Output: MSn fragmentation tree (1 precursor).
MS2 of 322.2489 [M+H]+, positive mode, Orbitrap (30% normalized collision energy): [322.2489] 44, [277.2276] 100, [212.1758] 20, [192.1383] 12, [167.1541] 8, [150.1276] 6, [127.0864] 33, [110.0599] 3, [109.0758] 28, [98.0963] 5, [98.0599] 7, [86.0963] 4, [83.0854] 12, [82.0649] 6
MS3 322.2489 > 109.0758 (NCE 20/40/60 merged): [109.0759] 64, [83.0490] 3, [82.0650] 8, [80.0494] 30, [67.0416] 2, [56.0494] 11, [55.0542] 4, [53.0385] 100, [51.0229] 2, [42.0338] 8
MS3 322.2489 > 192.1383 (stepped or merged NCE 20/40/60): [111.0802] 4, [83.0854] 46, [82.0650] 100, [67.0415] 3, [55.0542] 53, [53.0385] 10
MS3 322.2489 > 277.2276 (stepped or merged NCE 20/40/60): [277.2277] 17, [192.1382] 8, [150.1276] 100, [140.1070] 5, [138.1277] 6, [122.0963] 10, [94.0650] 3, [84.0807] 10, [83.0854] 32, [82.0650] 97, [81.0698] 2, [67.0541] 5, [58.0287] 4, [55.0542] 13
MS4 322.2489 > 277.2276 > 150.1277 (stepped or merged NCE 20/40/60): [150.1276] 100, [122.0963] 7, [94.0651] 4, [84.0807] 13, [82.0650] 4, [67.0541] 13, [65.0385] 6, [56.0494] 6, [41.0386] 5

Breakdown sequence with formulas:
C18H32N3O2+ -(C12H23NO2)-> C6H9N2+
C18H32N3O2+ -(C6H14N2O)-> C12H18NO+
C18H32N3O2+ -(CH3NO)-> C17H29N2O+ -(C7H13NO)-> C10H16N+
1. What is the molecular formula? C18H31N3O2
2. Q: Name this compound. 1'-(cyclohexylcarbonyl)-1,4'-bipiperidine-4'-carboxamide
3. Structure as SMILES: C1CN(C(=O)C2CCCCC2)CCC1(C(N)=O)N1CCCCC1
